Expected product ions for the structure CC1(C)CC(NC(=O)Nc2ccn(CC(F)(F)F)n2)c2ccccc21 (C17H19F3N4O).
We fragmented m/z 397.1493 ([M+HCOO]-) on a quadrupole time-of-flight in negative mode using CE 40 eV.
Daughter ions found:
76.0185/4; 80.0509/6; 81.0340/7; 96.0264/55; 97.0245/4; 104.0252/3; 116.0318/46; 117.0306/3; 124.0312/12; 142.0660/5; 144.0376/8; 158.0972/16; 158.1051/3; 160.1094/4; 164.0437/100
Collision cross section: 200.8
